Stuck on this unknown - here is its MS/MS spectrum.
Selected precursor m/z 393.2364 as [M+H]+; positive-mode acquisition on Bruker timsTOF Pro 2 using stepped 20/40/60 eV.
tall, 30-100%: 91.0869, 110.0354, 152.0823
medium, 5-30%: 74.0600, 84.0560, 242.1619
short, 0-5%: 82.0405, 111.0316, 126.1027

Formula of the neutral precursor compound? C17H28N8O3
Which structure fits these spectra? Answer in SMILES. CC(C)n1nccc1NC(=O)NCC(O)CNC(=O)Nc1ccnn1C(C)C
